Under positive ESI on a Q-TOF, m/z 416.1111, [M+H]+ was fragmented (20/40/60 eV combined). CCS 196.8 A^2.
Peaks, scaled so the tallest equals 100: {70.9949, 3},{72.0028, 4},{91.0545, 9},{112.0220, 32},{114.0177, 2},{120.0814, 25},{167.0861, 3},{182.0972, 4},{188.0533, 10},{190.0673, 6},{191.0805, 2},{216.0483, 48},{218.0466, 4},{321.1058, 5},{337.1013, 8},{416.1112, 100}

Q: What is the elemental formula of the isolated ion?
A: C20H22N3O3S2+
Q: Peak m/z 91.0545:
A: C7H7+
Q: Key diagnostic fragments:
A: 91.0545 = benzyl/tropylium
Q: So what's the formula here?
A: C20H21N3O3S2
Q: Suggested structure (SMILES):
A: CNS(=O)(=O)c1ccc(CNC(=O)c2sc(Cc3ccccc3)nc2C)cc1
